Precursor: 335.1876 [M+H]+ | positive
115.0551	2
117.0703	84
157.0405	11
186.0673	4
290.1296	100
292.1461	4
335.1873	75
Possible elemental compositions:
C17H23FN4O2 (-0.5 ppm), C10H23FN10S (-2.6 ppm), C20H22N4O (+2.9 ppm), C16H30O5S (-3.2 ppm); 31 CHNOPSFCl formulas within 10 ppm
Molecular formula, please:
C20H22N4O
Determine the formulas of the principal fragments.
292.1461 C18H18N3O+; 290.1296 C18H16N3O+; 186.0673 C10H8N3O+; 157.0405 C9H5N2O+; 117.0703 C9H9+
Functional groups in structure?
amide; tertiary amine; benzene ring
Suggested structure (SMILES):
c1cnc2cc(C(=O)NCCc3ccc(CN(C)C)cc3)ccc2n1
MS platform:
Bruker timsTOF Pro 2
CE:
20 eV
Collision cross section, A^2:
174.1
